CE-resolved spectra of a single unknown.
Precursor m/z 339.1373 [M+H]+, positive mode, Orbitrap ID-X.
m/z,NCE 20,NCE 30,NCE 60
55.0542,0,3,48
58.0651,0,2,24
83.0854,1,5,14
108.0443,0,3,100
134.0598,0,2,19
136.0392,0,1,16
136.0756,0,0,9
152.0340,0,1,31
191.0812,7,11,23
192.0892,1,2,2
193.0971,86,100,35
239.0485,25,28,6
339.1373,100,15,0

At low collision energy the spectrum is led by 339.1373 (C16H23N2O4S+); at high energy, 108.0443 (C6H6NO+) takes over.
{"formula": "C16H22N2O4S", "smiles": "CN1CCOc2ccc(NS(=O)(=O)C3CCCCC3)cc2C1=O"}
